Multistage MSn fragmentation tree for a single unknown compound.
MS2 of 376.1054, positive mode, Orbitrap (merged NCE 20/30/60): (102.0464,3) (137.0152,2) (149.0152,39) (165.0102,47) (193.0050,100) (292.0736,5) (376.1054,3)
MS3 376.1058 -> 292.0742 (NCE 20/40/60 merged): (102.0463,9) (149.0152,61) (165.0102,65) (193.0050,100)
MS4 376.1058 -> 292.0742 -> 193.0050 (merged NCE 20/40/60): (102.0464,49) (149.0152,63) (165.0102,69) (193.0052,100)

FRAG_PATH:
C18H19ClN3O4+ -(C3H4N2O)-> C15H15ClNO3+ -(C5H9NO)-> C10H6ClO2+
1. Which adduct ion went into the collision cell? [M+H]+
2. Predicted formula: C18H18ClN3O4
3. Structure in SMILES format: COC1CC(c2nnc(C)o2)N(C(=O)C2=Cc3cc(Cl)ccc3OC2)C1
